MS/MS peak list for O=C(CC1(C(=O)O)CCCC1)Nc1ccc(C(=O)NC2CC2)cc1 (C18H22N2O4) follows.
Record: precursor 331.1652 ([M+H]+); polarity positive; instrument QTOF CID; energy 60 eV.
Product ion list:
ABUNDANT (above 30% of base peak) | 92.0501 [C6H6N+],120.0450 [C7H6NO+]
LESS ABUNDANT (5-30%) | 81.0708 [C6H9+],146.0243 [C8H4NO2+]
LOW ABUNDANCE (below 5%) | 79.0553 [C6H7+],85.0659 [C5H9O+],90.0343 [C6H4N+],109.0654 [C7H9O+],118.0300 [C7H4NO+]
Collision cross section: 187.1
